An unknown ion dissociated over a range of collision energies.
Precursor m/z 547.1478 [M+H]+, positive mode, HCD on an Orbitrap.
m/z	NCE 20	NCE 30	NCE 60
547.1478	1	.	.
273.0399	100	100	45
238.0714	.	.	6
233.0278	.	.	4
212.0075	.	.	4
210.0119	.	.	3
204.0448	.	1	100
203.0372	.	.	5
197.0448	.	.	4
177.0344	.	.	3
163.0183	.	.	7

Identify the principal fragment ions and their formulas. 273.0399 C12H9ClF3N2+. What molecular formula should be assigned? C25H22ClF3N6O3. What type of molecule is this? Organic acids and derivatives > Carboxylic acids and derivatives > Amino acids, peptides, and analogues. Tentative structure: Cc1ccn(-c2cc(Cl)ccc2C(Oc2cc(-c3ccc(CC(N)C(=O)O)cc3)nc(N)n2)C(F)(F)F)n1. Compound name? Telotristat.
